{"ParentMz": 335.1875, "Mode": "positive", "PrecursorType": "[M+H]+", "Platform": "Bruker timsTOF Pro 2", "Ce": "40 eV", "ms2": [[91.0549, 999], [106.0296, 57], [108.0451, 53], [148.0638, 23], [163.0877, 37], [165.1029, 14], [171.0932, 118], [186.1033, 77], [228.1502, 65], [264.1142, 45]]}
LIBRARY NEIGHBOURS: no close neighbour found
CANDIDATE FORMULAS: C8H25F2N8O2P (-1.2 ppm), C20H22N4O (+2.6 ppm), C16H28ClFN2O2 (-6.3 ppm), C17H28F2O2S (+7.2 ppm); 31 CHNOPSFCl formulas within 10 ppm
FORMULA: C20H22N4O
GROUPS: amide; benzene ring; pyridine; pyrazole
SMILES: CC(C)N(Cc1cnn(Cc2ccccc2)c1)C(=O)c1cccnc1
NAME: N-[(1-benzyl-1H-pyrazol-4-yl)methyl]-N-(propan-2-yl)pyridine-3-carboxamide
